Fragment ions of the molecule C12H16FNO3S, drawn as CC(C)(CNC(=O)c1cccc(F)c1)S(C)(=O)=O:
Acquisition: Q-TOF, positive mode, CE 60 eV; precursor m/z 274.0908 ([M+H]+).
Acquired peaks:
	m/z: 95.030 | y: 1000
	m/z: 123.025 | y: 192
	m/z: 75.024 | y: 145
	m/z: 74.016 | y: 97
CCS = 157.2
